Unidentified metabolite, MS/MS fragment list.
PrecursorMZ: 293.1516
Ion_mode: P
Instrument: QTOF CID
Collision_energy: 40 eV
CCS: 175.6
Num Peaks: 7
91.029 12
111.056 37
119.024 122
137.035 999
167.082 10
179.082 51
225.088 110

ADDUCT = [M+H]+
FORMULA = C15H20N2O4
SMILES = O=C(Nc1ccc(OC2CCCC2)nc1)C1(O)CCOC1
